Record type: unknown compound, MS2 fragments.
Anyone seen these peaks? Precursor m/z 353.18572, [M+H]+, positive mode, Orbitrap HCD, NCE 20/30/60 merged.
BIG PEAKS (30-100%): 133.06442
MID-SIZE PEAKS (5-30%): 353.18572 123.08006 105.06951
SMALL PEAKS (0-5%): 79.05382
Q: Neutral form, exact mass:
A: 352.1787
Q: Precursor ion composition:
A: C21H25N2O3+
Q: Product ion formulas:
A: 133.06442 C9H9O+; 105.06951 C8H9+
Q: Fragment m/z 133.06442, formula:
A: C9H9O+
Q: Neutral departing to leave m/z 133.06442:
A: C12H16N2O2
Q: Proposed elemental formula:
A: C21H24N2O3
Q: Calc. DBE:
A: 11
Q: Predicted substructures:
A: amide, lactam, methoxy, benzene ring
Q: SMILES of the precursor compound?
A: COc1ccc(N2CC(CNC(=O)c3ccc(C)c(C)c3)CC2=O)cc1
